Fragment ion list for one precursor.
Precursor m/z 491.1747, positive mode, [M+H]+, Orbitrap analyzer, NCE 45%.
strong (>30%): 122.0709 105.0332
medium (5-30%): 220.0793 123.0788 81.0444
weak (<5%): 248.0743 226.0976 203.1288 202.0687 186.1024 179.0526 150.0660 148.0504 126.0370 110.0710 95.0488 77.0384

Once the [M+H]+ adduct is accounted for, M = 491.1747 - 1.0073 = 490.1674 Da.
formula_candidates=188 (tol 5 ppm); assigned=C26H26N4O4S; error=-0.1 ppm; rdbe=16
Subformula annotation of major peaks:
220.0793 C12H14NOS+, loss of C14H13N3O3
123.0788 C6H9N3+, loss of C20H18NO4S
122.0709 C6H8N3+, loss of C20H19NO4S
105.0332 C7H5O+, loss of C19H22N4O3S; benzoyl
Possible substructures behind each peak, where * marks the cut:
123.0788 *Cc1cnc(C)nc1N
122.0709 *Cc1cnc(C)nc1N
On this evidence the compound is Bentiamine (C26H26N4O4S), SMILES CC(=C(CCOC(=O)c1ccccc1)SC(=O)c1ccccc1)N(C=O)Cc1cnc(C)nc1N.
Similar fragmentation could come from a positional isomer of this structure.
